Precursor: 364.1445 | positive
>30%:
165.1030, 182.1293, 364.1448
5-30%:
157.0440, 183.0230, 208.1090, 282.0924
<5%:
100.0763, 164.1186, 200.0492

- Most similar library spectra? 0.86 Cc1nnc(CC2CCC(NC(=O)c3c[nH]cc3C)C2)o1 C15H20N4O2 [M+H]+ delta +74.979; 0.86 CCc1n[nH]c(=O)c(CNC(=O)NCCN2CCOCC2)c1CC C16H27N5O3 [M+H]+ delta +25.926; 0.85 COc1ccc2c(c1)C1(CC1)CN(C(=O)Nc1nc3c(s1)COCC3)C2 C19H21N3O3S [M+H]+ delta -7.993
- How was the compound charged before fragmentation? [M+H]+
- Write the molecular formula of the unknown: C16H21N5O3S
- Report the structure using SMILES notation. Cn1cc(C2OCCCC2NC(=O)Nc2nc3c(s2)COCC3)cn1
- Which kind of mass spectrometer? Bruker timsTOF Pro 2
- Collision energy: 20 eV
- Collision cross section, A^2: 181.6
